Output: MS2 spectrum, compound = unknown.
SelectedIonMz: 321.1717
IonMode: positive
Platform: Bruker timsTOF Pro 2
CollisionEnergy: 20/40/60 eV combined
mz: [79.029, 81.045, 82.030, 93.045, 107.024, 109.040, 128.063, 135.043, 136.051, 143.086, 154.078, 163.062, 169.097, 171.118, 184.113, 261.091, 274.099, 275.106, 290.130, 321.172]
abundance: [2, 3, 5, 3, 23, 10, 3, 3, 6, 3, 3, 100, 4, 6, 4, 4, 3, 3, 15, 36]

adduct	[M+H]+
formula	C19H20N4O
groups	aniline nitrogen; benzene ring; pyrimidine
smiles	CCc1ccc(C2=CCN(c3ncnc4onc(C)c34)CC2)cc1
